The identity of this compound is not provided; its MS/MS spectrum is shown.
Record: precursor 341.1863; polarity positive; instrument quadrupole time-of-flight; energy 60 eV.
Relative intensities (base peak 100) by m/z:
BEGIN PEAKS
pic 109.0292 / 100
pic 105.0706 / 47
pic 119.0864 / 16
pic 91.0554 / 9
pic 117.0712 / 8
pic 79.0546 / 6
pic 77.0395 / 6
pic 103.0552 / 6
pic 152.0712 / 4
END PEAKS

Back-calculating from [M+H]+, 341.1863 - 1.0073 yields a neutral mass of 340.1790 Da.
formula_candidates=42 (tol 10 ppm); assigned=C20H24N2O3; error=+1.0 ppm; rdbe=10
What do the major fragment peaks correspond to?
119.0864 C9H11+, loss of C11H14N2O3
117.0712 C9H9+, loss of C11H16N2O3
109.0292 C6H5O2+, loss of C14H20N2O
105.0706 C8H9+, loss of C12H16N2O3
91.0554 C7H7+, loss of C13H18N2O3; benzyl/tropylium
79.0546 C6H7+, loss of C14H18N2O3
77.0395 C6H5+, loss of C14H20N2O3; phenyl
Possible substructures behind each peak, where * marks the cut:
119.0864 *CCc1ccccc1C
117.0712 *CCc1ccccc1C
109.0292 *C(=O)c1ccc(C)o1
105.0706 *Cc1ccccc1C
Assigned: 1-[4-(5-methylfuran-2-carbonyl)piperazin-1-yl]-3-(2-methylphenyl)propan-1-one / C20H24N2O3 / Cc1ccc(C(=O)N2CCN(C(=O)CCc3ccccc3C)CC2)o1
